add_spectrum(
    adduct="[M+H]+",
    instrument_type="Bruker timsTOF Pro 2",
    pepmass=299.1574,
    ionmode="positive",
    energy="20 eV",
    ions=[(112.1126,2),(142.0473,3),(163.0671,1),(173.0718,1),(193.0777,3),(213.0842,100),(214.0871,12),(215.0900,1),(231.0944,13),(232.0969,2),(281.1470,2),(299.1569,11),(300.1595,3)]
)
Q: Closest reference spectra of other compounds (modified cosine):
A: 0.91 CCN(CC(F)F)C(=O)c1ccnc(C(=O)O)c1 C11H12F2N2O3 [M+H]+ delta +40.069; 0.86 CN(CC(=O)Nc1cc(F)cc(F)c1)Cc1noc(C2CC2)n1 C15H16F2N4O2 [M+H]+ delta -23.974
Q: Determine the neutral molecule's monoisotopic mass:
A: 298.1493
Q: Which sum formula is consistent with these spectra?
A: C15H20F2N2O2
Q: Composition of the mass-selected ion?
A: C15H21F2N2O2+
Q: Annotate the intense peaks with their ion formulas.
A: 231.0944 C10H13F2N2O2+, 213.0842 C10H11F2N2O+, 193.0777 C10H10FN2O+
Q: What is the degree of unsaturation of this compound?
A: 6
Q: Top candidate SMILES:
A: CCC1(C)COCCN1C(=O)C(F)(F)c1ncccc1C
